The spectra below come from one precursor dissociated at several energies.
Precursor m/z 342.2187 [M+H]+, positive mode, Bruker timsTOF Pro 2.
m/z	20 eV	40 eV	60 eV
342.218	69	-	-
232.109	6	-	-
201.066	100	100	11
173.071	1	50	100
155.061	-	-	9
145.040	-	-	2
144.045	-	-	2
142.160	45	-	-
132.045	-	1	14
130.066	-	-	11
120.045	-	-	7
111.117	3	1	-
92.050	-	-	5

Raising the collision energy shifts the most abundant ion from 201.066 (C11H9N2O2+) to 173.071 (C10H9N2O+).
Neutral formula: C20H27N3O2
Translate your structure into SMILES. c1ccc2c(=O)[nH]c(CCC(=O)N(C)C3CCCCCCC3)nc2c1
